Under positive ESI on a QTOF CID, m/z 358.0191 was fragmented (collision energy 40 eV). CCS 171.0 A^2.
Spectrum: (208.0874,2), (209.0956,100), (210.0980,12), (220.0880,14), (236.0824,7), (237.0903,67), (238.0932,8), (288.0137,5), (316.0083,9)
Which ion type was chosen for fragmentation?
[M+H]+
Which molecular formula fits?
C16H12BrN3O2
Major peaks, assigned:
316.0083 C14H11BrN3O+; 288.0137 C13H11BrN3+; 236.0824 C14H10N3O+; 220.0880 C14H10N3+
Structure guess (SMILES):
CC(=O)Nc1cc(Br)ccc1-c1nc2ccccc2nc1O
Putative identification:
N-[5-bromo-2-(3-hydroxyquinoxalin-2-yl)phenyl]acetamide
